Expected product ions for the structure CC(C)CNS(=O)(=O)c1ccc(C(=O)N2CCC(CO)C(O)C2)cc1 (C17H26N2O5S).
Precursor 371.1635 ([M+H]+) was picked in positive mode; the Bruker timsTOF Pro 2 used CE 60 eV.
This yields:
        Mass       height   annotation
======================================
     92.0501           33       C6H6N+
     93.0345           27       C6H5O+
    105.0336           17       C7H5O+
    105.0579           36       C7H7N+
    120.0450           74      C7H6NO+
    121.0290           69      C7H5O2+
    139.9932           32     C6H4O2S+
    176.1075          100    C11H14NO+
Collision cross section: 193.6
